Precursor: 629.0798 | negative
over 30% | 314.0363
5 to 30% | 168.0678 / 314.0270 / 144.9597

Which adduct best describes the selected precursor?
[2M-H]-
Formula:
C14H15Cl2NO3
Give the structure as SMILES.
O=C(NC1CCC(C(=O)O)CC1)c1cccc(Cl)c1Cl
MS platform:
Bruker timsTOF Pro 2
CE:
40 eV
Collision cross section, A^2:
245.2
